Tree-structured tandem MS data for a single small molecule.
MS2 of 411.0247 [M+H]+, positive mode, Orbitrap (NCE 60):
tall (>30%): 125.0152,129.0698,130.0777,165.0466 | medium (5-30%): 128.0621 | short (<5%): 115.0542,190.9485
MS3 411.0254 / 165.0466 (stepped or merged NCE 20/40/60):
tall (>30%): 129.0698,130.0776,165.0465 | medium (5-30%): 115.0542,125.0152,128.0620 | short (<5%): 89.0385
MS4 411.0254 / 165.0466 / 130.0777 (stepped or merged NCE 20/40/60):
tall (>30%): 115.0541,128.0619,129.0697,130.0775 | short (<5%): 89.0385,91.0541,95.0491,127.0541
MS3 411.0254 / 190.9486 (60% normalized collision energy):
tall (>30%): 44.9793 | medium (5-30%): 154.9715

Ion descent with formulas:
C19H18Cl3N2S+, minus C9H8Cl2N2S gives C10H10Cl+, minus Cl gives C10H10+
C19H18Cl3N2S+, minus C12H13ClN2 gives C7H5Cl2S+
Which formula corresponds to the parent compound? C19H17Cl3N2S
Q: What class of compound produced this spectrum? Phenylbutylamines
Compound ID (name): Butoconazole
Inferred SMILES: Clc1ccc(CCC(Cn2ccnc2)Sc2c(Cl)cccc2Cl)cc1
